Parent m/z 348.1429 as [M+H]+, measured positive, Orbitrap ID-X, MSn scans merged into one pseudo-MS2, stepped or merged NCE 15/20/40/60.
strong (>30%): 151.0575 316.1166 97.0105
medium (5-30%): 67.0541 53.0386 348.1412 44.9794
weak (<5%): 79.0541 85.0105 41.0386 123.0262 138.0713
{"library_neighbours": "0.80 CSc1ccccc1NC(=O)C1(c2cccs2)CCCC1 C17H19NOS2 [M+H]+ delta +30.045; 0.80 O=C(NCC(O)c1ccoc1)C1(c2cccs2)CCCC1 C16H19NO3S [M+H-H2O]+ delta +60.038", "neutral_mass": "347.1355", "formula": "C19H22FNO2S", "fragments": "316.1166 C18H19FNOS+; 151.0575 C9H11S+; 97.0105 C5H5S+; 67.0541 C5H7+; 53.0386 C4H5+", "smiles": "COC(CNC(=O)C1(c2cccs2)CCCC1)c1cccc(F)c1"}
